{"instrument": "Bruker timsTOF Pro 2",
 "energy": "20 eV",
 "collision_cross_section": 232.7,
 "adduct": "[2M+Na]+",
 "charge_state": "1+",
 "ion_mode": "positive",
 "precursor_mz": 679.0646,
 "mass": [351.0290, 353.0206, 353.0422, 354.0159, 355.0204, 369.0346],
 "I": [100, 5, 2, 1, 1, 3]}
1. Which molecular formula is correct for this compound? C14H14Cl2N2O3
